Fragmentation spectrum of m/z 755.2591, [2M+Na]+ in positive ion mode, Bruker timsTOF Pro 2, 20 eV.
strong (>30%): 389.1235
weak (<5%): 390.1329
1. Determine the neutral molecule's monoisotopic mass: 366.1362
2. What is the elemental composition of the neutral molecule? C16H22N4O4S
3. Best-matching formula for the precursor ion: C32H44N8NaO8S2+
